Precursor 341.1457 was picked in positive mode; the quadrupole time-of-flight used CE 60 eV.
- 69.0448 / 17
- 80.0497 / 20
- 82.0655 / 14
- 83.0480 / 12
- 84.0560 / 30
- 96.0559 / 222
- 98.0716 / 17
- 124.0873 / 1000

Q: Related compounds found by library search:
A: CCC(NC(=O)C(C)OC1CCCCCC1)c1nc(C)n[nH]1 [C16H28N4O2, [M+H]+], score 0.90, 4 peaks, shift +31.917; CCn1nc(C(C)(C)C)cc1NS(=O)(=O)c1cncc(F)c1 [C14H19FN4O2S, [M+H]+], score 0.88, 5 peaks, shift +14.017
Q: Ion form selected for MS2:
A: [M+H]+
Q: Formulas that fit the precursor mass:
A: C13H26FN2O3PS (-0.5 ppm), C13H15F3N8 (+3.7 ppm), C12H22F6N2S (-7.0 ppm), C10H24N6O3S2 (+9.7 ppm); 62 CHNOPSFCl formulas within 10 ppm
Q: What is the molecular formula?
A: C13H15F3N8
Q: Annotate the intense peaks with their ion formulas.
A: 124.0873 C6H10N3+, 96.0559 C4H6N3+
Q: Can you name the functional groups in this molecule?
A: pyrimidine; trifluoromethyl
Q: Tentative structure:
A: Cc1cc(NCCCc2ncnn2C)n2nc(C(F)(F)F)nc2n1
